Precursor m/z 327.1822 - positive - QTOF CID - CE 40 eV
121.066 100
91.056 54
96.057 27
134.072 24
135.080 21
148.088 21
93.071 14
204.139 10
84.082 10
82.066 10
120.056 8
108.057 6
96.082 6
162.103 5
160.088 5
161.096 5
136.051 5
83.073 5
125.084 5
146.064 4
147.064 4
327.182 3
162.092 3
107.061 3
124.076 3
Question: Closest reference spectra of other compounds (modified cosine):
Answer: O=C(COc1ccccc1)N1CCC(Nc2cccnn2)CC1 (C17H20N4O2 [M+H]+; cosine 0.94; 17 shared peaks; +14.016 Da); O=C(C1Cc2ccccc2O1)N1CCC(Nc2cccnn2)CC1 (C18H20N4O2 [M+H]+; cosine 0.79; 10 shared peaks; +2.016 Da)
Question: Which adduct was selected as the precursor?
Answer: [M+H]+
Question: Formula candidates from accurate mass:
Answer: C18H22N4O2 (+2.0 ppm), C12H24F2N4O4 (-5.0 ppm), C13H20F2N8 (-9.1 ppm); 33 CHNOPSFCl formulas within 10 ppm
Question: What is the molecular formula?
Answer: C18H22N4O2
Question: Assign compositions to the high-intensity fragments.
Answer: 204.139 C13H18NO+; 148.088 C8H10N3+; 134.072 C7H8N3+; 121.066 C8H9O+; 96.057 C4H6N3+; 93.071 C7H9+; 91.056 C7H7+; 84.082 C5H10N+
Question: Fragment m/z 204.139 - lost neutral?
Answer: C5H5N3O
Question: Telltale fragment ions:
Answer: 84.082 = tetrahydropyridinium (piperidine type)
Question: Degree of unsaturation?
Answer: 10
Question: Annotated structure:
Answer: Cc1ccccc1OCC(=O)N1CCC(Nc2cccnn2)CC1
